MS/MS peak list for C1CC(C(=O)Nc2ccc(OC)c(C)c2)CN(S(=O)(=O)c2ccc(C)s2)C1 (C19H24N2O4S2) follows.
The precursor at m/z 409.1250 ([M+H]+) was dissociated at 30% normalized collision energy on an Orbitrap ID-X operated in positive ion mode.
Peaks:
84.080:7[C5H10N+] 138.091:24[C8H12NO+] 160.972:36[C5H5O2S2+] 180.084:6 189.999:29[C6H8NO2S2+] 192.084:49 244.046:100[C10H14NO2S2+] 272.041:38[C11H14NO3S2+]
